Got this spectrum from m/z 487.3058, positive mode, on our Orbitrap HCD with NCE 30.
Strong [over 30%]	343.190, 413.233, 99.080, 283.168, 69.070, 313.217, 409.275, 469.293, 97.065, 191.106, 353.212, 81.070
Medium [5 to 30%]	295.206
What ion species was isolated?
[M+H-2H2O]+
Which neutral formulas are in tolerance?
C32H49Cl2F (+0.2 ppm), C29H46O8 (+0.7 ppm), C20H46ClF3N8S (-2.0 ppm); 70 CHNOPSFCl formulas within 5 ppm
Predicted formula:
C29H46O8
Mass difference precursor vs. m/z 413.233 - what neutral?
C4H10O
Assign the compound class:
Steroids and steroid derivatives
Name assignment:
2-O-Acetyl-20-hydroxyecdysone
Proposed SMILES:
CC(=O)OC1CC2(C)C(CC1O)C(=O)C=C1C2CCC2(C)C(C(C)(O)C(O)CCC(C)(C)O)CCC12O
